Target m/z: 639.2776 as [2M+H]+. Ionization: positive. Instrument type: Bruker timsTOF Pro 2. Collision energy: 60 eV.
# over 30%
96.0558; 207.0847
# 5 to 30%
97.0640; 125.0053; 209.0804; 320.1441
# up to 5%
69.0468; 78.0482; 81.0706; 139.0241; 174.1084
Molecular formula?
C16H21N3O2S
How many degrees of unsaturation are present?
8
What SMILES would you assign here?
Cn1ncc(CS(=O)(=O)c2ccc(C3CCCCC3)cc2)n1
